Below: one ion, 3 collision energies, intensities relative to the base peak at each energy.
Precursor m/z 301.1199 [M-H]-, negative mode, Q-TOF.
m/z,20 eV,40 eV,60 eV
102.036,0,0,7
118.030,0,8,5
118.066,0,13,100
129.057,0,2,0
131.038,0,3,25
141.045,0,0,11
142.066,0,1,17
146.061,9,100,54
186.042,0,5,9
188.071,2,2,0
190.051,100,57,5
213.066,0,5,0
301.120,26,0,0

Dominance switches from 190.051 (C10H8NO3-) to 118.066 (C8H8N-) across the collision energy range.
1. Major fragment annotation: 190.051 C10H8NO3-; 146.061 C9H8NO-; 142.066 C10H8N-; 131.038 C8H5NO-; 118.066 C8H8N-
2. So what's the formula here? C16H18N2O4
3. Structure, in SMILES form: CC(C)c1cc(C(=O)Nc2cccc(CCC(=O)O)c2)on1
